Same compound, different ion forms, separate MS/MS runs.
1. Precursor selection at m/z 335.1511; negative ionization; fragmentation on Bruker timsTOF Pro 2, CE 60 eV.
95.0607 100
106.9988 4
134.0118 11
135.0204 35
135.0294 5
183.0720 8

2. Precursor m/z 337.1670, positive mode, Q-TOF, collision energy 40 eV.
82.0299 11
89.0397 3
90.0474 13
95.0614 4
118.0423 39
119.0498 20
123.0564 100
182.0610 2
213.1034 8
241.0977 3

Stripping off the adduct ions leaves 336.1584 from 335.1511 as [M-H]-, 336.1597 from 337.1670 as [M+H]+.
1. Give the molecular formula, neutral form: C19H20N4O2
2. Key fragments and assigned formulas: from the [M+H]+ precursor, 213.1034 C13H13N2O+; 123.0564 C6H7N2O+; 119.0498 C8H7O+; 95.0614 C5H7N2+; 90.0474 C7H6+
3. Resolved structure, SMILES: Cc1cc(C)n(Cc2ccc(C(=O)Nc3ccc(=O)n(C)c3)cc2)n1
